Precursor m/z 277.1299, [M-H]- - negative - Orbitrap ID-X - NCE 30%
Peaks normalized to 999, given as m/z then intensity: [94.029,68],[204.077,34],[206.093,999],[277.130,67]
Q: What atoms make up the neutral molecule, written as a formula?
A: C13H18N4O3
Q: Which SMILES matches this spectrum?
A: c1(C(=O)N2CCN(C(=O)NCC)CC2)cncc(O)c1
